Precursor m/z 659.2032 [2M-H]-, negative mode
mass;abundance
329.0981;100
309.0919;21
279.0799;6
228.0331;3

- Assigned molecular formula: C14H19FN2O4S
- What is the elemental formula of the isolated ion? C28H37F2N4O8S2-
- MS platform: Bruker timsTOF Pro 2
- Energy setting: 40 eV
- Collision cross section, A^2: 236.5
